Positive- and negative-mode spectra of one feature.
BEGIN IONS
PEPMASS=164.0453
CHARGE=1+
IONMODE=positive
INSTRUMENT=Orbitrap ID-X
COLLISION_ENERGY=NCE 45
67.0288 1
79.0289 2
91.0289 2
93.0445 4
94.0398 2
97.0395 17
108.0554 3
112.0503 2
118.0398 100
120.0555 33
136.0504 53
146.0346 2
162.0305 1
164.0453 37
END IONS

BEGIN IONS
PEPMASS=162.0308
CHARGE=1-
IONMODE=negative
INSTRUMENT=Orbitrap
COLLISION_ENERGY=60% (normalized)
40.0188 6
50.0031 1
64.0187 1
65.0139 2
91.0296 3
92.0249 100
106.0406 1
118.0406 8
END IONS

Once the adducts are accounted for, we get 163.0380 from 164.0453 as [M+H]+, 163.0381 from 162.0308 as [M-H]-.
Question: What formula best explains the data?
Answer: C7H5N3O2
Question: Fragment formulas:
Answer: from the [M-H]- precursor, 118.0406 C6H4N3-
Question: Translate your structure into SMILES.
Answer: c1cnc2ncc(C(=O)O)cn12
Question: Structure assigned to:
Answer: IMIDAZO[1,2-A]PYRIMIDINE-6-CARBOXYLIC ACID
